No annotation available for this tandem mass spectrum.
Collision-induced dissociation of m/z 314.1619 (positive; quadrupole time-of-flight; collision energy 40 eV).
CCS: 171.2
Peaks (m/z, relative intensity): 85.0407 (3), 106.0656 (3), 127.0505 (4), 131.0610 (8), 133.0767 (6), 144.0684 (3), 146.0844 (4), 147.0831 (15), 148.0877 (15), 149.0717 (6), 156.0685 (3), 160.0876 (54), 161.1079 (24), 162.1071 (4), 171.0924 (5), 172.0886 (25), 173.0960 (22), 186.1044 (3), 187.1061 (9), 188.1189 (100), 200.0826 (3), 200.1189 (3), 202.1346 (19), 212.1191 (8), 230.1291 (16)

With [M+H]+ as the ion type, we get M = 314.1619 - 1.0073 = 313.1546.
There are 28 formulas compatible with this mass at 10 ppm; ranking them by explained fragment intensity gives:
C16H19N5O2 +2.4 ppm, 92%
C13H23N5O2S -8.4 ppm, 86%
C13H20FN5O3 -1.3 ppm, 82%
C14H24N3O3P -2.9 ppm, 82%
The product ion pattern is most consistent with C16H19N5O2 (mass error +2.4 ppm, RDBE 10).
Given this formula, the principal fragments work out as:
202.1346 C12H16N3+, loss of C4H4N2O2
188.1189 C11H14N3+, loss of C5H6N2O2
172.0886 C10H10N3+, loss of C6H10N2O2
161.1079 C10H13N2+, loss of C6H7N3O2
160.0876 C9H10N3+, loss of C7H10N2O2
Likely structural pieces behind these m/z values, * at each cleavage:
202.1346 *CN(CC(*)C)c1nc(C)cc(C)c1C#N
188.1189 *C(C)CN(*)c1nc(C)cc(C)c1C#N
172.0886 *CN(C*)c1nc(C)cc(C)c1C#N
Record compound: 4,6-dimethyl-2-[(2R,6R)-2-methyl-6-(5-methyl-1,3,4-oxadiazol-2-yl)morpholin-4-yl]pyridine-3-carbonitrile [C16H19N5O2] c1(C2CN(c3nc(C)cc(C)c3C#N)CC(C)O2)nnc(C)o1
